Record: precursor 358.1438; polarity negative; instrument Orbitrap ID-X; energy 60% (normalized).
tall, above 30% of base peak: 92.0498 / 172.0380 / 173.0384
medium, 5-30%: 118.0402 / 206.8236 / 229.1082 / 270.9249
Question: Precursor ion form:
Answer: [M+Cl]-
Question: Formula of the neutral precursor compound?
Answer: C18H21N5O
Question: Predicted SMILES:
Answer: CC(C)CC(NC(=O)Nc1ccccc1)c1nnc2ccccn12
